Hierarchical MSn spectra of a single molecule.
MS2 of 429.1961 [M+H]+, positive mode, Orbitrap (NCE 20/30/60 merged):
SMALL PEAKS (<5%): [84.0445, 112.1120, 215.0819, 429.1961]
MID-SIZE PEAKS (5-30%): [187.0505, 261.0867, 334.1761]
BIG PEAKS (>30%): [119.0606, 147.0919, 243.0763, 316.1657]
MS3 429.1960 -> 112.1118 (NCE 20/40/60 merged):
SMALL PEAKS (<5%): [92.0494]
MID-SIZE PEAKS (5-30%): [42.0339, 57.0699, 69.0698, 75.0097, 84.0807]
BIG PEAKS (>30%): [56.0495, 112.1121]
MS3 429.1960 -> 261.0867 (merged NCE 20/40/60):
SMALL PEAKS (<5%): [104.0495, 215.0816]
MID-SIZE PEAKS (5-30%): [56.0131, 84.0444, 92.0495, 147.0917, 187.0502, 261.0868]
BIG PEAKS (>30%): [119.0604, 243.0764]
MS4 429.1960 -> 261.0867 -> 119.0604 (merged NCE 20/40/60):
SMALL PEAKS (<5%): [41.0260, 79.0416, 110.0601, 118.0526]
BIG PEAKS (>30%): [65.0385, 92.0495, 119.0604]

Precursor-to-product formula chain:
C22H29N4O3S+ -(C15H15N3O3S)-> C7H14N+
1. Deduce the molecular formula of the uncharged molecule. C22H28N4O3S
2. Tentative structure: CCN(CC)CCCN1C(=O)C(O)=C(C(=O)c2sc(C)nc2C)C1c1ccncc1
